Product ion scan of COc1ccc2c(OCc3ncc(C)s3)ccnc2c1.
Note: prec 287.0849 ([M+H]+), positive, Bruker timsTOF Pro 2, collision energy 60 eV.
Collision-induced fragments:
{[176.071, 4][C10H10NO2+] [161.048, 6][C9H7NO2+] [158.060, 2][C10H8NO+] [133.053, 47][C8H7NO+] [112.022, 100][C5H6NS+] [105.058, 2] [85.011, 48] [78.035, 4] [72.003, 36] [70.996, 33] [68.050, 5]}
